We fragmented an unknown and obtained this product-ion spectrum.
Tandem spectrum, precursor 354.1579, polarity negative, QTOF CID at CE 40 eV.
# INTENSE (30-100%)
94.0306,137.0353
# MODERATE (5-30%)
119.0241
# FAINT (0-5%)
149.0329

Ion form [M-H]-; neutral M computed as 354.1579 + 1.0073 = 355.1652.
10 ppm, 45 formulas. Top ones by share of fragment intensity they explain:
C15H22FN5O4 -1.1 ppm, 100%
C18H21N5O3 +2.1 ppm, 100%
C13H22ClN9O +4.5 ppm, 100%
C12H22N9O2P +5.0 ppm, 100%
Equal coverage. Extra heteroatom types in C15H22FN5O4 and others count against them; C18H21N5O3 stands (+2.1 ppm, RDBE 11).
Taking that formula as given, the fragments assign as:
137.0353 C6H5N2O2-, loss of C12H15N3O
119.0241 C6H3N2O-, loss of C12H17N3O2
94.0306 C5H4NO-, loss of C13H16N4O2
Final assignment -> 6-hydroxy-N-{3-oxo-3-[4-(pyridin-2-yl)piperazin-1-yl]propyl}pyridine-3-carboxamide, C18H21N5O3, O=C(NCCC(=O)N1CCN(c2ccccn2)CC1)c1ccc(O)nc1
